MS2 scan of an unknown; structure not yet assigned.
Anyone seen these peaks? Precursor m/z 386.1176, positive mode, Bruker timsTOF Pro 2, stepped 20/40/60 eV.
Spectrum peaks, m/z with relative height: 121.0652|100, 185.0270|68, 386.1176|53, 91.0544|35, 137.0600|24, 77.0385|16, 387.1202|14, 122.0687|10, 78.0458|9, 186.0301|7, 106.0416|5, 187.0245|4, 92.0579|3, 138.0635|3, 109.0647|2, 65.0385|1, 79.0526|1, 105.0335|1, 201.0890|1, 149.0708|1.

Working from [M+H]+: M = 386.1176 - 1.0073 = 385.1103 Da.
Mass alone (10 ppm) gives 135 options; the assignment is C19H19N3O4S, error +1.8 ppm, RDBE 12.
Identify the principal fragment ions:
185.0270 C8H9O3S+, loss of C11H11N3O
121.0652 C8H9O+, loss of C11H11N3O3S
91.0544 C7H7+, loss of C12H13N3O4S; benzyl/tropylium
78.0458 C6H6+, loss of C13H14N3O4S
77.0385 C6H5+, loss of C13H15N3O4S; phenyl
Interpreted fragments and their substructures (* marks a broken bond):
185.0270 *S(=O)(=O)c1ccc(OC)cc1C
121.0652 *c1ccc(OC)cc1C
91.0544 *c1ccc(*)c(C)c1
Here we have N-[5-(2,3-dihydro-1H-inden-5-yl)-1,3,4-oxadiazol-2-yl]-4-methoxy-2-methylbenzene-1-sulfonamide, C19H19N3O4S, whose SMILES is COc1ccc(S(=O)(=O)Nc2nnc(-c3ccc4c(c3)CCC4)o2)c(C)c1.
